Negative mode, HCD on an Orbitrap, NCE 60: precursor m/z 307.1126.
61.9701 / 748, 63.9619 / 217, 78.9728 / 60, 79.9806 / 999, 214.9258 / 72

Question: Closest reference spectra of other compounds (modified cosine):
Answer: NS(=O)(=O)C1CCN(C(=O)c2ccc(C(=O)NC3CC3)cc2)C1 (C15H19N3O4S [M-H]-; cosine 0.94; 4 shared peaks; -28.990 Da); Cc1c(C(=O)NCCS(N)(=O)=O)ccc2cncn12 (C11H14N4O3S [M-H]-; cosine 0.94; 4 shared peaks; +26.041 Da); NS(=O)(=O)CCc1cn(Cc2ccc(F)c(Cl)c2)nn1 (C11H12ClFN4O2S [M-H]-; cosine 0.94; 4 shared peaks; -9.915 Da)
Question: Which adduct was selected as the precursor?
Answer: [M-H]-
Question: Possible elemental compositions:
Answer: C15H20N2O3S (+1.3 ppm), C12H21FN2O4S (-2.4 ppm), C18H16F4 (+3.5 ppm), C16H13FN6 (+4.2 ppm), C20H17FO2 (-4.5 ppm); 22 CHNOPSFCl formulas within 5 ppm
Question: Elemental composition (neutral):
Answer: C15H20N2O3S
Question: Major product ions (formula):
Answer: 79.9806 H2NO2S-; 78.9728 HNO2S-; 63.9619 O2S-; 61.9701 NOS-
Question: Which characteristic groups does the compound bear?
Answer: amide, sulfonamide, benzene ring, pyrrolidine
Question: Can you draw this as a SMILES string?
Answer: Cc1cccc(C2(C(=O)N3CCC(S(N)(=O)=O)C3)CC2)c1
